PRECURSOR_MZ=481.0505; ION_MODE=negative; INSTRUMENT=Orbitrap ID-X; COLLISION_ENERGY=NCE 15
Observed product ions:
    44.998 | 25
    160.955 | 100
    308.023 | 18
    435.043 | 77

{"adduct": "[M+HCOO]-", "neutral_mass": "436.0528", "precursor_ion": "C20H19Cl2N4O4S-", "formula": "C19H18Cl2N4O2S", "rdbe": "12", "groups": "amide, thioether, benzene ring, aryl chloride", "smiles": "CSc1nnc(CNC(=O)COc2ccc(Cl)cc2Cl)n1-c1cccc(C)c1"}
